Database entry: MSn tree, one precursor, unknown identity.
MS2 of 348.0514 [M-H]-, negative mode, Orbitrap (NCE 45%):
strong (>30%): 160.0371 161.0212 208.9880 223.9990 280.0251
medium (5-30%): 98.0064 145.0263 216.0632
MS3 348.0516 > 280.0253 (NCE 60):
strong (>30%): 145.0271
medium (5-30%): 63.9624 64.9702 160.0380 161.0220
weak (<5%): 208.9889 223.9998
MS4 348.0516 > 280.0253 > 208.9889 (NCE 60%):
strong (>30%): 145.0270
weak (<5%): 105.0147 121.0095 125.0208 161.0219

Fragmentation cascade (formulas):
C14H13F3NO4S- -(CH5FO2)-> C13H8F2NO2S-
Proposed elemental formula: C14H14F3NO4S. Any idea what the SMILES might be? c1coc(C(C)(O)CNS(=O)(=O)c2ccc(C(F)(F)F)cc2)c1.
